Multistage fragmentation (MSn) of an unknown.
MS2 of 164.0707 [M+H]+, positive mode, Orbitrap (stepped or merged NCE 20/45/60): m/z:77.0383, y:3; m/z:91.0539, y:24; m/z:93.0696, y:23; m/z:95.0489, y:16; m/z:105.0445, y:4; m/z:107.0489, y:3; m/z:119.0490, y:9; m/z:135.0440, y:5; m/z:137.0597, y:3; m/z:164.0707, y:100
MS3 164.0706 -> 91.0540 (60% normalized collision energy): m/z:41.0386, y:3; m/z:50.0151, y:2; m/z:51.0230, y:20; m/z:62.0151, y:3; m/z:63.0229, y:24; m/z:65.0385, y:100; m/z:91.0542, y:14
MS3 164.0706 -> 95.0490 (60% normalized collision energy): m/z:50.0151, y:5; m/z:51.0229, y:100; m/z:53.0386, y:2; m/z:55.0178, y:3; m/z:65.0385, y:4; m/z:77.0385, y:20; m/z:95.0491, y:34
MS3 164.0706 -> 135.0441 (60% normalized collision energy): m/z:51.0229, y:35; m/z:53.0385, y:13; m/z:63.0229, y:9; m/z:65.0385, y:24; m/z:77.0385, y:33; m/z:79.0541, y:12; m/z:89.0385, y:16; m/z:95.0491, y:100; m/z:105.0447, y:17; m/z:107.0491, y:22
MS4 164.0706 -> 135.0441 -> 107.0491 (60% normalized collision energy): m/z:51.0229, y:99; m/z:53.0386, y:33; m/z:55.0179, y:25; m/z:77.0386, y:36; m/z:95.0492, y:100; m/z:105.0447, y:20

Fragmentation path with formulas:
C9H10NO2+ -(C2H3NO2)-> C7H7+
C9H10NO2+ -(C3H3NO)-> C6H7O+
C9H10NO2+ -(CH3N)-> C8H7O2+ -(CO)-> C7H7O+
Molecular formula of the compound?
C9H9NO2
Structure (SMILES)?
O=C(O)c1ccc2c(c1)CNC2
Putative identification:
Isoindoline-5-carboxylic acid
